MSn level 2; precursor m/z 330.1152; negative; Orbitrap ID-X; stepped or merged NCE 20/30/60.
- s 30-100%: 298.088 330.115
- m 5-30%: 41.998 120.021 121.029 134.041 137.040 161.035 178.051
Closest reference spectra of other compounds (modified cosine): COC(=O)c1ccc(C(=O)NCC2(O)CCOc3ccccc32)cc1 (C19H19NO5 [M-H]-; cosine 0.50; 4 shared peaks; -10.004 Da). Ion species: [M-H]-. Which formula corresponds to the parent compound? C18H18FNO4. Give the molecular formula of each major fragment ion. 298.088 C17H13FNO3-, 134.041 C8H5FN-, 121.029 C7H5O2-. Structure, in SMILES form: COC(=O)c1ccc(C(=O)NCC(OC)c2cccc(F)c2)cc1.
